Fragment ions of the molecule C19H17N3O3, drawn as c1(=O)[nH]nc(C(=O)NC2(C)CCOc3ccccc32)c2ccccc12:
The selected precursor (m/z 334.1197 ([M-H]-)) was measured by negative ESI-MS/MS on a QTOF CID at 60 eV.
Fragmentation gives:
93.0359 / 11 C6H5O-; 102.0363 / 7; 117.0457 / 19 C7H5N2-; 118.0310 / 6; 127.0321 / 5 C8H3N2-; 145.0411 / 100 C8H5N2O-
